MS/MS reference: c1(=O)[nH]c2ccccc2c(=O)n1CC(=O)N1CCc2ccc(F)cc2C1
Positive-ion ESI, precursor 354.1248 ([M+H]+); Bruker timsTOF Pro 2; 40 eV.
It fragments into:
big peaks, 30-100%: 146.024 [C8H4NO2+]	175.051
mid-size peaks, 5-30%: 152.088 [C9H11FN+]
small peaks, 0-5%: 123.061 [C8H8F+]
CCS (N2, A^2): 179.8
